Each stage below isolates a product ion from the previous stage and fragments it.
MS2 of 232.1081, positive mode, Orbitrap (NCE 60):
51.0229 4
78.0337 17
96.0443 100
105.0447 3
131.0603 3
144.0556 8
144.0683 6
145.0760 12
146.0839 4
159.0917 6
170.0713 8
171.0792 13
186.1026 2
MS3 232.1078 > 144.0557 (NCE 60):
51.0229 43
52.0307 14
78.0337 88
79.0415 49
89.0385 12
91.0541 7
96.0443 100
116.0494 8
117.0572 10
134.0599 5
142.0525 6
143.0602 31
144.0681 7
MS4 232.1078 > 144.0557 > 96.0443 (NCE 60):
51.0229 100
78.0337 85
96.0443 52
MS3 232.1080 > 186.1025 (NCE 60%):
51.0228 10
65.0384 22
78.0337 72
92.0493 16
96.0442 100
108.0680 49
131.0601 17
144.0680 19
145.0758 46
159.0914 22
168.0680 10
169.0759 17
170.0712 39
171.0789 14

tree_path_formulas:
C12H14N3O2+ -(C4H8O2)-> C8H6N3+
C12H14N3O2+ -(CH2O2)-> C11H12N3+
ADDUCT: [M+H]+
FORMULA: C12H13N3O2
SMILES: CC(C)c1cc(C(=O)O)nn1-c1ccccn1
NAME: 5-(propan-2-yl)-1-(pyridin-2-yl)-1H-pyrazole-3-carboxylic acid
